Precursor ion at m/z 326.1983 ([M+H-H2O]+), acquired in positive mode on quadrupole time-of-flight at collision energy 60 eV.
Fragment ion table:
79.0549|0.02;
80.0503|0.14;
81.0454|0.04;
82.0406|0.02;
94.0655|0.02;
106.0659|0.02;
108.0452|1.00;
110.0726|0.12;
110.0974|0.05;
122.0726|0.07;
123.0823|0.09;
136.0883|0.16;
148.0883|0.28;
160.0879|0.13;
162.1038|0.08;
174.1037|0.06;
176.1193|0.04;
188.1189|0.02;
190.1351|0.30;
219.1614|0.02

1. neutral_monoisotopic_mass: 343.2008
2. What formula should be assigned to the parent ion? C18H24N5O+
3. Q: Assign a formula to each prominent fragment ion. 190.1351 C11H16N3+; 148.0883 C8H10N3+; 108.0452 C6H6NO+
4. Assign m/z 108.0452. C6H6NO+
5. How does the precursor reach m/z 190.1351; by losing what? C7H8N2O
6. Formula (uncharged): C18H25N5O2
7. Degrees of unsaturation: 9
8. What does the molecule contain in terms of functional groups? amide; lactam; aniline nitrogen; pyrimidine
9. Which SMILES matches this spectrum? Cc1cc(N2CC(N3CC(C(=O)N(C)C)CC3=O)C2)nc(C2CC2)n1
